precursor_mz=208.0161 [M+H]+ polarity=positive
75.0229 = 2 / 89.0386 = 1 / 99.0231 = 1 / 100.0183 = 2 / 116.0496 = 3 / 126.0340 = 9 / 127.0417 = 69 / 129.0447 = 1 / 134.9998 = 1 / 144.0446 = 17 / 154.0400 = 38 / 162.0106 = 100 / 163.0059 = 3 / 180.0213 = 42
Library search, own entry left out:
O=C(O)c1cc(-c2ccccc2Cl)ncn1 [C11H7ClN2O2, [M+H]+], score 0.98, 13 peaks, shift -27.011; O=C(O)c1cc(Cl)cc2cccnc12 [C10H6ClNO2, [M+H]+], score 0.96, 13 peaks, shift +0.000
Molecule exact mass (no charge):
207.0087
Which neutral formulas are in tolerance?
C10H6ClNO2 (+0.6 ppm), C9H6NO3P (+1.4 ppm), C5H3F2N3O4 (-1.6 ppm), C6H7FNO4P (-4.1 ppm), C5H7Cl2N5 (+4.7 ppm); 9 CHNOPSFCl formulas within 5 ppm
Which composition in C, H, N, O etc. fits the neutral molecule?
C10H6ClNO2
How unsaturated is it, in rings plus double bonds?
8
Can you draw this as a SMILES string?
O=C(O)c1nc2ccccc2cc1Cl
MS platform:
Orbitrap ID-X
Which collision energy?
NCE 60%
